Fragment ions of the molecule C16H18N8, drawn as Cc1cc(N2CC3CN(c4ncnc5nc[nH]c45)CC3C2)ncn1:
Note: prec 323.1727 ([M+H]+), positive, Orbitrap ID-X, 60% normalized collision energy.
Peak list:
s, 30-100%: [95.0599 323.1725 186.0770 148.0612 162.0770 122.0707 121.0504 136.0864]
